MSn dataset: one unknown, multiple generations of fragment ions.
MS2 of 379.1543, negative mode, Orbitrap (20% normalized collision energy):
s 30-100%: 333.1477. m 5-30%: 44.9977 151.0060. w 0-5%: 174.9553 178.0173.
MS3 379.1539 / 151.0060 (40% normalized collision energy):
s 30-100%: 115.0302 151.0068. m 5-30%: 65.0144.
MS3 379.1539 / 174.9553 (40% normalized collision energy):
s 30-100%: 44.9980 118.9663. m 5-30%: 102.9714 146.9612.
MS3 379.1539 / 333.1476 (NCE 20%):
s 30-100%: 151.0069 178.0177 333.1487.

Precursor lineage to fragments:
C18H24ClN4O3-, minus CH2O2 gives C17H22ClN4O-
{"adduct": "[M+HCOO]-", "formula": "C17H23ClN4O", "smiles": "CC(C)(C)CC(C)(C)NC(=O)c1cc(-n2cnnc2)ccc1Cl"}
